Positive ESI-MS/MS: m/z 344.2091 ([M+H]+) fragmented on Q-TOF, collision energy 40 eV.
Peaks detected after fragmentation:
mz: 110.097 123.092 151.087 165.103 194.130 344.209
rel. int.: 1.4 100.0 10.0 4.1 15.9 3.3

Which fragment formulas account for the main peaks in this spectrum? 194.130 C10H16N3O+; 165.103 C9H13N2O+; 151.087 C8H11N2O+; 123.092 C7H11N2+
Loss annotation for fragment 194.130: C8H10N2O
Molecular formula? C18H25N5O2
Proposed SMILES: Cc1nnc(C23CCCC2CN(C(=O)Cc2c(C)nn(C)c2C)C3)o1
